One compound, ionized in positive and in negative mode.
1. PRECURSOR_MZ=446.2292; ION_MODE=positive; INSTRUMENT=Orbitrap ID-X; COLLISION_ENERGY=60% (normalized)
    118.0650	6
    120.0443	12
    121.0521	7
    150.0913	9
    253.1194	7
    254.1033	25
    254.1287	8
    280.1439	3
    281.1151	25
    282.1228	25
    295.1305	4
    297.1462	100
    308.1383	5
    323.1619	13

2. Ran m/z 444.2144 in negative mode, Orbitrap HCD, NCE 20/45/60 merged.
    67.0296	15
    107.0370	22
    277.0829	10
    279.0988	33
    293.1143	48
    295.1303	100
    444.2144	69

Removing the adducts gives 445.2219 from 446.2292 as [M+H]+, 445.2217 from 444.2144 as [M-H]-.
Give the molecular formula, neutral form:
C24H27N7O2
MS2 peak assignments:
from the [M+H]+ precursor, 323.1619 C17H19N6O+, 297.1462 C15H17N6O+, 281.1151 C14H13N6O+, 254.1033 C13H12N5O+, 120.0443 C7H6NO+
Annotated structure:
COc1cccc(Nc2nc(N3CCN(c4ccccc4OC)CC3)nc3c2cnn3C)c1
